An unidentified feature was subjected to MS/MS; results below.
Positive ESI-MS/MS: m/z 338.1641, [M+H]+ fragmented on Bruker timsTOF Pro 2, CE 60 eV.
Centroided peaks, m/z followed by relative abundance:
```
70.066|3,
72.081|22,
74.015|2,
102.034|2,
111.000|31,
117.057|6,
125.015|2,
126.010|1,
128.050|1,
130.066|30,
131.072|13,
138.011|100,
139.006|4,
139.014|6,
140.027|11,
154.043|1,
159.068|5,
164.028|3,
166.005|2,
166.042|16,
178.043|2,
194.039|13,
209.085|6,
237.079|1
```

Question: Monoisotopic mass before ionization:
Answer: 337.1557
Question: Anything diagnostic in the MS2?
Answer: 125.015 = chlorobenzyl, 70.066 = pyrrolinium (proline/pyrrolidine immonium)
Question: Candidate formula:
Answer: C17H24ClN3O2
Question: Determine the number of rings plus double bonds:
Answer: 7
Question: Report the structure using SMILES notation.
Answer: CCN(CC)C(=O)CN(C)C1CCN(c2ccccc2Cl)C1=O
